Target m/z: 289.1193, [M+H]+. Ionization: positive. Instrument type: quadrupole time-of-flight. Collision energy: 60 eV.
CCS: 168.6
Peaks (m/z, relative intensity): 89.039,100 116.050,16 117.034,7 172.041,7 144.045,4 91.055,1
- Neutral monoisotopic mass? 288.1110
- Predicted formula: C15H16N2O4
- Note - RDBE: 9
- Resolved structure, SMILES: COC(=O)CC(C)NC(=O)c1ccc(-c2cnco2)cc1
- What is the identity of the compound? methyl 3-{[4-(1,3-oxazol-5-yl)phenyl]formamido}butanoate
